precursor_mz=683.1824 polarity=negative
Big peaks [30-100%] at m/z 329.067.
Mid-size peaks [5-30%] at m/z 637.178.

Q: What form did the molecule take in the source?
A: [M+HCOO]-
Q: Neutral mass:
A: 638.1847
Q: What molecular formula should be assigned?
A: C29H34O16
Q: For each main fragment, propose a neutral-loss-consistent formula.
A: 637.178 C29H33O16-; 329.067 C17H13O7-
Q: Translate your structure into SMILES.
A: COc1cc(O)c2c(=O)c(OC3OC(COC4OC(C)C(O)C(O)C4O)C(O)C(O)C3O)c(-c3ccc(OC)c(O)c3)oc2c1
Q: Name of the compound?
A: Ombuoside
Q: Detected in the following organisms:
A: Gynostemma pentaphyllum
Q: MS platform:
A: Orbitrap ID-X
Q: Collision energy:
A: 20% (normalized)
